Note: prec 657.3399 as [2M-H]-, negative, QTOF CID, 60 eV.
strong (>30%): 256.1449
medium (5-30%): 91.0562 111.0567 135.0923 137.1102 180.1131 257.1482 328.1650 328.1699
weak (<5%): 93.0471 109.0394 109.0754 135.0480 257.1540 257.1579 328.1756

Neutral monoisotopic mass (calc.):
329.1739
Neutral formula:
C18H23N3O3
Which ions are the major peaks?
256.1449 C15H18N3O-, 180.1131 C9H14N3O-, 91.0562 C7H7-
Deduced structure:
CCn1cc(C(=O)NCCc2ccc(C(=O)O)cc2)c(C(C)C)n1
